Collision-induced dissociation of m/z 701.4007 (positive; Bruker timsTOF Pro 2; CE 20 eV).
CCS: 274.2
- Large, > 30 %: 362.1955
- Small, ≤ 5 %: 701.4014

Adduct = [2M+Na]+
Formula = C19H25N5O
Fragments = 362.1955 C19H25N5NaO+
